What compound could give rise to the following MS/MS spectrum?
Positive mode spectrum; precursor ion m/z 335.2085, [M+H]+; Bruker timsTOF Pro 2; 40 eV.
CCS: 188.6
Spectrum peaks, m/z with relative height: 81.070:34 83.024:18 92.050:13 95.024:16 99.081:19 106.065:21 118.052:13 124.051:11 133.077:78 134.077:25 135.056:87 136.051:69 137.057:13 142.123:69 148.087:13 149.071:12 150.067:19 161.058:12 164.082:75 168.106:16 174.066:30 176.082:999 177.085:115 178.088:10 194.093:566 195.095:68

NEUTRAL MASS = 334.2005
PRECURSOR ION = C17H27N4O3+
FRAGMENTS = 194.093 C9H12N3O2+, 176.082 C9H10N3O+, 164.082 C8H10N3O+, 142.123 C8H16NO+, 136.051 C6H6N3O+, 135.056 C7H7N2O+, 133.077 C8H9N2+, 81.070 C6H9+
FORMULA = C17H26N4O3
RDBE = 7
GROUPS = urea, morpholine, pyrazole
SMILES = Cn1nc(C2CCCO2)cc1NC(=O)N1CCOC2(CCCC2)C1
